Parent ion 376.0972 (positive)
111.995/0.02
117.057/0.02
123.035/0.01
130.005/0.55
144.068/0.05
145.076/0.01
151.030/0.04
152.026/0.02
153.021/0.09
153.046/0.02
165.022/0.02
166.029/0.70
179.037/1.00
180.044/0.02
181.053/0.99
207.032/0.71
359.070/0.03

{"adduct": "[M+H]+", "neutral_mass": "375.0898", "candidate_formulas": "C17H15ClFN5O2 (+0.2 ppm), C18H13N7OS (-0.8 ppm), C11H19F2N3O7S (-3.3 ppm), C16H19ClFNO6 (+3.8 ppm), C16H20Cl2FN3O2 (-4.6 ppm); 62 CHNOPSFCl formulas within 5 ppm", "formula": "C17H15ClFN5O2", "fragments": "207.032 C10H8ClN2O+, 181.053 C9H10ClN2+, 179.037 C9H8ClN2+, 153.021 C7H6ClN2+, 151.030 C7H4FN2O+", "smiles": "CCc1nc2ccc(Cl)cn2c1C(=O)Nc1ccc(F)c(NC(N)=O)c1", "instrument": "Orbitrap ID-X", "collision_energy": "NCE 60"}
